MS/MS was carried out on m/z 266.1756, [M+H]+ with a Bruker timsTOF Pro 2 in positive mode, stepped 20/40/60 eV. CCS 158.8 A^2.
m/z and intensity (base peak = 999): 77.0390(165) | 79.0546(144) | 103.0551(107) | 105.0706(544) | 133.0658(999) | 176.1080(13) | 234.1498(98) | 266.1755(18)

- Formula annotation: C15H23NO3
- Top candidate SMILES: COCCN(CCOC)C(=O)c1cccc(C)c1C
